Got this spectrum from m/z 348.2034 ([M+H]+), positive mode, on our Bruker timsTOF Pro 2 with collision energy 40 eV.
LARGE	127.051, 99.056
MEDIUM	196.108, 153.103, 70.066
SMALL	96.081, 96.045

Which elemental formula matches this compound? C17H25N5O3
Which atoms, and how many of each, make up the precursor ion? C17H26N5O3+
Are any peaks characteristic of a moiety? 70.066 = pyrrolinium (proline/pyrrolidine immonium)
Structure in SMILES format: CN(C)Cc1cc(OC2CCN(CCN3C(=O)CNC3=O)C2)ccn1
